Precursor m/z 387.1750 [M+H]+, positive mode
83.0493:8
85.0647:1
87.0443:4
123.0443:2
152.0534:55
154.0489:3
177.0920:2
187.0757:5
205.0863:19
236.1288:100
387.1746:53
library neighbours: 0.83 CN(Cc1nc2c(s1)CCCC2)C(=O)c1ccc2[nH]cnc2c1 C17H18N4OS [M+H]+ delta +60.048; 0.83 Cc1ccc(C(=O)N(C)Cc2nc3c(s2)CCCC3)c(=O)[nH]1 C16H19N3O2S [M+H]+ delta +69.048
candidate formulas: C20H31ClO3S (-1.3 ppm), C21H26N2O3S (+3.4 ppm), C22H19FN6 (+5.7 ppm), C10H24ClFN10O3 (-7.3 ppm); 98 CHNOPSFCl formulas within 10 ppm
formula: C21H26N2O3S
smiles: CN(Cc1nc2c(s1)CCCC2)C(=O)c1ccccc1OCC1CCCO1
instrument: Bruker timsTOF Pro 2
collision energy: 20 eV
ccs: 187.8
